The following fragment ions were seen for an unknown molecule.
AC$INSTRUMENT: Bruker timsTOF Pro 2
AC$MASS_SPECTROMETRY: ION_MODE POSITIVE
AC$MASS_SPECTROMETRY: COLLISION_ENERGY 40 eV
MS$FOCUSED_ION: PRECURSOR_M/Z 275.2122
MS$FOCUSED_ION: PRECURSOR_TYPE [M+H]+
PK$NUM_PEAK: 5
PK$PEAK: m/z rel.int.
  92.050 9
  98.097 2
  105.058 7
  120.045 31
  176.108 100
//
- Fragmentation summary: 176.108 C11H14NO+; 120.045 C7H6NO+; 92.050 C6H6N+
- Give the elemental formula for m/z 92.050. C6H6N+
- If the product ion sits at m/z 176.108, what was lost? C6H13N
- State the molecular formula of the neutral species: C17H26N2O
- Inferred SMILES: CC(C)CNc1ccc(C(=O)N2CCCCC2C)cc1
- Compound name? 4-(2-methylpiperidine-1-carbonyl)-N-(2-methylpropyl)aniline
